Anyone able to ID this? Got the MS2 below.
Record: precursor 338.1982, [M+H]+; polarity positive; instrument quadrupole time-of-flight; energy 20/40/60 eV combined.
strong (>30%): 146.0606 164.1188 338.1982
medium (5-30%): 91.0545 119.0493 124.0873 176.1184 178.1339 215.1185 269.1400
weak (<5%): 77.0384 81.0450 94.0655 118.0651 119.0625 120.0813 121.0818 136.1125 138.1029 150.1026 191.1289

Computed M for [M+H]+: 338.1982 - 1.0073 = 337.1909
Formula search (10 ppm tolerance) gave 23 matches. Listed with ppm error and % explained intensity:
C16H24FN5O2 -1.4 ppm, 96%
C19H23N5O +2.0 ppm, 98%
C17H28N3O2P -2.9 ppm, 95%
With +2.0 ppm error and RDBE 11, C19H23N5O fits the fragments better than the alternatives.
Assigned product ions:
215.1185 C13H15N2O+, loss of C6H9N3
176.1184 C10H14N3+, loss of C9H10N2O
164.1188 C9H14N3+, loss of C10H10N2O
146.0606 C9H8NO+, loss of C10H16N4
124.0873 C6H10N3+, loss of C13H14N2O
119.0493 C8H7O+, loss of C11H17N5
91.0545 C7H7+, loss of C12H17N5O; benzyl/tropylium
Pretty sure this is 5-({2-[6-(dimethylamino)pyridazin-3-yl]pyrrolidin-1-yl}methyl)-2-methoxybenzonitrile, C19H23N5O, SMILES COc1ccc(CN2CCCC2c2ccc(N(C)C)nn2)cc1C#N.
